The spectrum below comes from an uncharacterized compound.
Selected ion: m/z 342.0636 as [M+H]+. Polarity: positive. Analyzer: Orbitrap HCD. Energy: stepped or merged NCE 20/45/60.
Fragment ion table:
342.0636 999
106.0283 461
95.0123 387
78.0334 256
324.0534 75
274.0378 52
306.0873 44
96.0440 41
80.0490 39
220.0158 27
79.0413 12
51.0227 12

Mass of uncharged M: 341.0567. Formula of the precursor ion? C17H13ClN3O3+. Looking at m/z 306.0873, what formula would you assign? C17H12N3O3+. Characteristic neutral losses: H2O (water) to 324.0534; ClH (hydrogen chloride) to 306.0873. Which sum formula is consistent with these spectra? C17H12ClN3O3. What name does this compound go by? N-[3-chloro-4-(2-furoylamino)phenyl]nicotinamide. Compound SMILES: O=C(Nc1ccc(NC(=O)c2ccco2)c(Cl)c1)c1cccnc1.
